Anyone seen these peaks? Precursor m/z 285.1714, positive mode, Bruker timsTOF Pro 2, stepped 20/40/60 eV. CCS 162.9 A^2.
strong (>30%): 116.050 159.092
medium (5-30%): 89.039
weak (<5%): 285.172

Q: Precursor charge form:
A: [M+H]+
Q: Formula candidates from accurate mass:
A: C8H22ClFN8 (+0.4 ppm), C16H20N4O (+1.5 ppm), C11H26FN2O3P (-8.4 ppm); 17 CHNOPSFCl formulas within 10 ppm
Q: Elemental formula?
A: C16H20N4O
Q: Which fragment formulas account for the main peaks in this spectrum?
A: 159.092 C10H11N2+; 116.050 C8H6N+; 89.039 C7H5+
Q: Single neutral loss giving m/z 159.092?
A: C6H10N2O
Q: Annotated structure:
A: N#Cc1cccc(CN(C)Cc2nnc(C(C)(C)C)o2)c1
Q: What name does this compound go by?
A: 3-({[(5-tert-butyl-1,3,4-oxadiazol-2-yl)methyl](methyl)amino}methyl)benzonitrile
